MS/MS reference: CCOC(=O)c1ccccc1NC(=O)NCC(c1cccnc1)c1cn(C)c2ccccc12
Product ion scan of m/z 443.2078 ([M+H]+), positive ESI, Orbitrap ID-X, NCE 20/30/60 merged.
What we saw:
m/e: 92.049,120.044,131.073,132.081,146.023,147.055,166.086,207.092,218.096,220.100,222.115,235.123,278.129,311.187,443.208
RA: 4,41,2,3,9,4,4,4,6,2,50,14,100,2,8
label: C6H6N+,C7H6NO+,C9H9N+,C9H10N+,C8H4NO2+,C8H7N2O+,C9H12NO2+,C14H11N2+,C16H12N+,C15H12N2+,C15H14N2+,C16H15N2+,C17H16N3O+,-,C26H27N4O3+
